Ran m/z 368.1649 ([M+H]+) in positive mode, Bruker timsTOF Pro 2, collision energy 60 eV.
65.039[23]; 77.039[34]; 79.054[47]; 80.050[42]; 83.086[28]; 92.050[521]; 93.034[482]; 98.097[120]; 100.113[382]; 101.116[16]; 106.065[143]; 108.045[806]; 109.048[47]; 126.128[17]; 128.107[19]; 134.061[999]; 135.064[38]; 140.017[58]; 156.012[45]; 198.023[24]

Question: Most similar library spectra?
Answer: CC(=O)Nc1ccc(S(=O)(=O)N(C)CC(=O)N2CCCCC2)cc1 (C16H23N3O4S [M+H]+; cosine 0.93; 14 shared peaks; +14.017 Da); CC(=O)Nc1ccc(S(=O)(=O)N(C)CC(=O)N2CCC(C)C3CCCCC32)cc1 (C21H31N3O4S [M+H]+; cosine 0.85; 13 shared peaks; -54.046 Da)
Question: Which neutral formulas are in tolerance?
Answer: C25H21NO2 (+1.1 ppm), C17H25N3O4S (+2.8 ppm), C16H28F2NO2PS (+8.1 ppm), C21H17N7 (+8.4 ppm), C13H27ClN5O3P (+9.9 ppm); 69 CHNOPSFCl formulas within 10 ppm
Question: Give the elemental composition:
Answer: C17H25N3O4S
Question: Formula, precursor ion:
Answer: C17H26N3O4S+
Question: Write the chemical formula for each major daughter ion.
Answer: 140.017 C6H6NOS+, 134.061 C8H8NO+, 108.045 C6H6NO+, 106.065 C7H8N+, 100.113 C6H14N+, 98.097 C6H12N+, 93.034 C6H5O+, 92.050 C6H6N+
Question: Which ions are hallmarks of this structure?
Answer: 77.039 = phenyl
Question: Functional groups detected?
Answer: amide; sulfonamide; benzene ring
Question: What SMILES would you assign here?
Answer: CC(=O)Nc1ccc(S(=O)(=O)NC(C)C(=O)N2CCCCCC2)cc1
